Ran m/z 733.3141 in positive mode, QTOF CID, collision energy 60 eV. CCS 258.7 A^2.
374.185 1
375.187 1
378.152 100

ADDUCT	[2M+Na]+
FORMULA	C16H20F3N5O
